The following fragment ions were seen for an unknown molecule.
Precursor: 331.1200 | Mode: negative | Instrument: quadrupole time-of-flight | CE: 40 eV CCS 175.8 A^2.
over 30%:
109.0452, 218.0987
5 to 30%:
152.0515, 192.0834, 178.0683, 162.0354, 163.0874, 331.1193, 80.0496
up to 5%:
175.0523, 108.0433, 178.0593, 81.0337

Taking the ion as [M-H]-, the neutral mass is 331.1200 + 1.0073 = 332.1273 Da.
Accurate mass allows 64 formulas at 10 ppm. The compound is C16H17FN4O3 (-3.6 ppm, 10 rings plus double bonds).
Fragment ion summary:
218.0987 C13H13FNO-, loss of C3H3N3O2
192.0834 C11H11FNO-, loss of C5H5N3O2
152.0515 C8H7FNO-, loss of C8H9N3O2
109.0452 C7H6F-, loss of C9H10N4O3
80.0496 C5H6N-, loss of C11H10FN3O3
Our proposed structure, O=C(c1ccc(F)cc1C)N1CC2COCC2(c2nnc(N)o2)C1, matches the formula C16H17FN4O3.
